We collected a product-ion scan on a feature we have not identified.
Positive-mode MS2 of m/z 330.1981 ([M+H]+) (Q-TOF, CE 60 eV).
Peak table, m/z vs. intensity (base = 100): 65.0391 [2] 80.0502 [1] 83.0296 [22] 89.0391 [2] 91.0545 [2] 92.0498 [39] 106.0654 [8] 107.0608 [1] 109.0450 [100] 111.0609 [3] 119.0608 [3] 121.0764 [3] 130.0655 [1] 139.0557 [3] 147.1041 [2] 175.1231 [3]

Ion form [M+H]+; neutral M computed as 330.1981 - 1.0073 = 329.1908.
Mass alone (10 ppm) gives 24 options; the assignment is C19H24FN3O, error +1.5 ppm, RDBE 9.
What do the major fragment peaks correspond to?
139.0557 C8H8FO+, loss of C11H17N3
109.0450 C7H6F+, loss of C12H19N3O; fluorobenzyl
106.0654 C7H8N+, loss of C12H17FN2O
92.0498 C6H6N+, loss of C13H19FN2O
83.0296 C5H4F+, loss of C14H21N3O
We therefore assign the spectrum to COc1ccc(F)cc1CNC1CCN(Cc2ccncc2)CC1, a compound of formula C19H24FN3O.
